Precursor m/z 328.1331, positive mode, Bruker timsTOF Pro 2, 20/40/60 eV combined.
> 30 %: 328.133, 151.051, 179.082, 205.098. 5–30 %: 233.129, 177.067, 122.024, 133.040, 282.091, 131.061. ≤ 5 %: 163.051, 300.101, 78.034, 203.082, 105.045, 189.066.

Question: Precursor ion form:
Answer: [M+H]+
Question: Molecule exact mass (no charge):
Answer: 327.1253
Question: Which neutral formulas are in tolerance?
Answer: C14H21N3O4S (+1.7 ppm), C13H23ClFNO5 (+2.9 ppm), C17H20F3NS (-3.2 ppm), C9H19F2N7O2S (-9.4 ppm), C10H23ClN5O3P (+9.5 ppm); 50 CHNOPSFCl formulas within 10 ppm
Question: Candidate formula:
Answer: C14H21N3O4S
Question: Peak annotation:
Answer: 205.098 C11H13N2O2+, 179.082 C9H11N2O2+, 151.051 C7H7N2O2+
Question: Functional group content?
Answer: ester; sulfonamide; pyridine; piperidine
Question: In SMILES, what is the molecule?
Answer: CCOC(=O)c1ccc(N2CCC(NS(C)(=O)=O)CC2)nc1
